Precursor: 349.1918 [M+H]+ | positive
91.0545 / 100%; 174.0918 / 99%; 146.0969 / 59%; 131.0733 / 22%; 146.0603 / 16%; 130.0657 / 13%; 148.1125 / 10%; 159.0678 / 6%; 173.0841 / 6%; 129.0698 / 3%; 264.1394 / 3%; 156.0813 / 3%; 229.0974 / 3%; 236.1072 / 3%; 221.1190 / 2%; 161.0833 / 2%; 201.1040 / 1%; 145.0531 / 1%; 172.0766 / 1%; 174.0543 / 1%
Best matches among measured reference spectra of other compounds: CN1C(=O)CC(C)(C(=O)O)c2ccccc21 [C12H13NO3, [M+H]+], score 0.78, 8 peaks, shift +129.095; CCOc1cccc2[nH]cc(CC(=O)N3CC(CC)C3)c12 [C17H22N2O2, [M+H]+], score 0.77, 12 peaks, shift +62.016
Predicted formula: C22H24N2O2
Note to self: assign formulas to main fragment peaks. 174.0918 C11H12NO+, 146.0969 C10H12N+, 91.0545 C7H7+
Functional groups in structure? amide; benzene ring; indole
Give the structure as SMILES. CCOc1cccc2[nH]cc(CC(=O)N(Cc3ccccc3)C3CC3)c12
Instrument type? Bruker timsTOF Pro 2
Which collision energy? 40 eV
CCS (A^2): 181.3
